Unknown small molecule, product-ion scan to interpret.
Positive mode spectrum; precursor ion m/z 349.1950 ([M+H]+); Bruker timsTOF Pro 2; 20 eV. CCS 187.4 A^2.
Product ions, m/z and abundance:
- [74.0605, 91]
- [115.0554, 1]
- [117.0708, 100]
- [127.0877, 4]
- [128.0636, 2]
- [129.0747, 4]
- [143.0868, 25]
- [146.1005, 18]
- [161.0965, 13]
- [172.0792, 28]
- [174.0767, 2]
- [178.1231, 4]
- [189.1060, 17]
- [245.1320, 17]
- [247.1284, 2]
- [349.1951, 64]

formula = C19H28N2O2S
smiles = CCSC1CCC(NC(=O)NC2CCOC(c3ccccc3)C2)C1
